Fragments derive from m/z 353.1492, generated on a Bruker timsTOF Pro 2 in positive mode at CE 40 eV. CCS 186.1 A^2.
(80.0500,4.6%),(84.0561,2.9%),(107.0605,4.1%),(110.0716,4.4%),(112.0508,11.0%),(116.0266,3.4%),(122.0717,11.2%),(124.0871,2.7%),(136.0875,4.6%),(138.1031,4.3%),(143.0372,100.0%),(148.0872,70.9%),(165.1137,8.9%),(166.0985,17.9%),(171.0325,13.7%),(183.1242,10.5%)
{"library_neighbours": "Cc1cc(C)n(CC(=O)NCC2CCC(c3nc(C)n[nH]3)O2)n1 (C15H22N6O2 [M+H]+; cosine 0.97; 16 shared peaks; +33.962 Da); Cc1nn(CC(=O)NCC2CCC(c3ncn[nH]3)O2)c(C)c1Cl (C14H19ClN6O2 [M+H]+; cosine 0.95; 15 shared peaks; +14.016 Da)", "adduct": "[M+H]+", "neutral_mass": "352.1415", "candidate_formulas": "C20H20N2O4 (-1.1 ppm), C15H21ClN6O2 (+1.3 ppm), C11H19F3N8S (+3.9 ppm), C14H22F2N2O6 (-7.6 ppm); 74 CHNOPSFCl formulas within 10 ppm", "formula": "C15H21ClN6O2", "fragments": "183.1242 C8H15N4O+, 171.0325 C7H8ClN2O+, 165.1137 C8H13N4+, 148.0872 C8H10N3+, 143.0372 C6H8ClN2+, 136.0875 C7H10N3+, 122.0717 C6H8N3+, 112.0508 C4H6N3O+", "smiles": "Cc1n[nH]c(C2CCC(CNC(=O)Cn3nc(C)c(Cl)c3C)O2)n1"}
